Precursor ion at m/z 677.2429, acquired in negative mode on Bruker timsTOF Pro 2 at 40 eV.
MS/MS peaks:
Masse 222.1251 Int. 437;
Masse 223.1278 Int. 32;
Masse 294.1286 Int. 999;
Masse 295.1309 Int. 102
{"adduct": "[2M-H]-", "neutral_mass": "339.1253", "formula": "C15H21N3O4S", "name": "4-methyl-2-({[1-(2-methylpropyl)-5-oxopyrrolidin-3-yl]formamido}methyl)-1,3-thiazole-5-carboxylic acid", "smiles": "Cc1nc(CNC(=O)C2CC(=O)N(CC(C)C)C2)sc1C(=O)O"}
